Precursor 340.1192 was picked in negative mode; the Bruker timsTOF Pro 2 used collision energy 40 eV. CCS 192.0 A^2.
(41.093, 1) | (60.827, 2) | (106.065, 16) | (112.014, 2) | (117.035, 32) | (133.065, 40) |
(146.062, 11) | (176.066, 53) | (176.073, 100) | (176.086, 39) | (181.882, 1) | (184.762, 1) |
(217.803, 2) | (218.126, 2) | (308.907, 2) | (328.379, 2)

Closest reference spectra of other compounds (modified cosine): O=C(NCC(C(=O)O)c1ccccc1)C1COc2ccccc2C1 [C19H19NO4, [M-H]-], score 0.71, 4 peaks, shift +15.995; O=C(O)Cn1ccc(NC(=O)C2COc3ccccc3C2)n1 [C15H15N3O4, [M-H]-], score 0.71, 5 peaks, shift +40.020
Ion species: [M-H]-
So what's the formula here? C19H19NO5
Main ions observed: 176.086 C11H12O2-, 176.073 C10H10NO2-, 146.062 C9H8NO-, 133.065 C9H9O-, 117.035 C8H5O-, 106.065 C7H8N-
Propose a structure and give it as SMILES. COc1ccc(CNC(=O)C2COc3ccccc3C2)cc1C(=O)O
